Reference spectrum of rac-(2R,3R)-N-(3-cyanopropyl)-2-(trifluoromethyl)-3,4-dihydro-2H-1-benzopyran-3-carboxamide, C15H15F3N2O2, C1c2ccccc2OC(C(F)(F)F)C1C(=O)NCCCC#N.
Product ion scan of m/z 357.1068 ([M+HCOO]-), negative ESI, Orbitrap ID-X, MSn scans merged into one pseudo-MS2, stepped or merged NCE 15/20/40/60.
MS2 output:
311.101,1.000 [C15H14F3N2O2-]
251.082,0.630 [C15H11N2O2-]
271.088,0.309 [C15H12FN2O2-]
184.040,0.228
44.998,0.196
222.056,0.146
224.072,0.144 [C14H10NO2-]
291.095,0.134 [C15H13F2N2O2-]
146.061,0.121 [C9H8NO-]
41.998,0.117 [CNO-]
147.045,0.098 [C9H7O2-]
93.046,0.090 [C5H5N2-]
155.038,0.078 [C10H5NO-]
129.035,0.071 [C9H5O-]
157.029,0.065 [C10H5O2-]
141.035,0.064 [C10H5O-]
